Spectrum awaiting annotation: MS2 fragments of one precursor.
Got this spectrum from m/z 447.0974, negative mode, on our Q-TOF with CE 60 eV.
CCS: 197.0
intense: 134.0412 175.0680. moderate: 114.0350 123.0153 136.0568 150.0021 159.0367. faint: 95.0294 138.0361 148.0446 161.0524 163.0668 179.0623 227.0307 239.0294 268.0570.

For [M-H]- the neutral molecule weighs 447.0974 + 1.0073 = 448.1047.
Mass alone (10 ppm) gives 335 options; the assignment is C20H21FN4O3S2, error +1.7 ppm, RDBE 12.
Going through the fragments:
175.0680 C10H8FN2-, loss of C10H12N2O3S2
159.0367 C9H4FN2-, loss of C11H16N2O3S2
150.0021 C7H4NOS-, loss of C13H16FN3O2S
114.0350 C8H4N-, loss of C12H16FN3O3S2
Structural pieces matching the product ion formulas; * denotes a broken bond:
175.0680 *c1cnn(-c2ccc(F)cc2)c1C
159.0367 *c1cnn(-c2ccc(F)cc2)c1*
150.0021 *Sc1ccccc1NC(*)=O
Answer: C20H21FN4O3S2, CSc1ccccc1NC(=O)CN(C)S(=O)(=O)c1cnn(-c2ccc(F)cc2)c1C
